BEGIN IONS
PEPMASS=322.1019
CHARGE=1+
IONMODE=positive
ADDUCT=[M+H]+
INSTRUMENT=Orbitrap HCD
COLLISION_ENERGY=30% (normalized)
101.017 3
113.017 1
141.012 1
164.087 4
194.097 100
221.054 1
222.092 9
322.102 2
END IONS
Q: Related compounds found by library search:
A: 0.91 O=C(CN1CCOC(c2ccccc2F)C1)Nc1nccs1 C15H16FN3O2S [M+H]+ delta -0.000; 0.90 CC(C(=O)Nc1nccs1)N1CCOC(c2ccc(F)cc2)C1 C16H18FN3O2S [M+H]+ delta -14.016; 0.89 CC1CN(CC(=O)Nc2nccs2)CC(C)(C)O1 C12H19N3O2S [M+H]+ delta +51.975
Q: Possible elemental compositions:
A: C15H16FN3O2S (-0.3 ppm), C9H19Cl2F2N5O (+3.6 ppm), C12H17F2N3O3S (-3.9 ppm); 30 CHNOPSFCl formulas within 5 ppm
Q: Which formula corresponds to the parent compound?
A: C15H16FN3O2S
Q: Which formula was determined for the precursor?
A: C15H17FN3O2S+
Q: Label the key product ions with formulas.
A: 222.092 C12H13FNO2+, 194.097 C11H13FNO+, 164.087 C10H11FN+
Q: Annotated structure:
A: O=C(CN1CCOC(c2cccc(F)c2)C1)Nc1nccs1
Q: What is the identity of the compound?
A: 2-[2-(3-fluorophenyl)morpholin-4-yl]-N-(1,3-thiazol-2-yl)acetamide
